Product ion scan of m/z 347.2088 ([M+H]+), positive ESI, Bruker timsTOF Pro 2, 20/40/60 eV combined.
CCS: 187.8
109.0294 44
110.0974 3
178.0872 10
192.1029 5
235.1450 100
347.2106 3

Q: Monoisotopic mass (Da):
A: 346.2005
Q: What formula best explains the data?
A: C18H26N4O3
Q: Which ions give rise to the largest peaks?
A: 235.1450 C13H19N2O2+, 192.1029 C11H14NO2+, 178.0872 C10H12NO2+, 109.0294 C6H5O2+
Q: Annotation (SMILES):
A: Cc1occc1C(=O)NC1CCN(C(C)c2nc(C(C)C)no2)CC1
